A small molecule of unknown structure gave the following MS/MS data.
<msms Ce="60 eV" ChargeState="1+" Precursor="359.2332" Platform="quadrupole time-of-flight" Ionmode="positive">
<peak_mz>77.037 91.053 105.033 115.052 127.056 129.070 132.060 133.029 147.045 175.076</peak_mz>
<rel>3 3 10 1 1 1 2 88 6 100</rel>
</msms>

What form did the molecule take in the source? [M+H]+
What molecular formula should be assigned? C21H30N2O3
Give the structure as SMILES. CCN(CC(=O)N1CCCCCC1)C(=O)c1cccc2c1OCC2(C)C
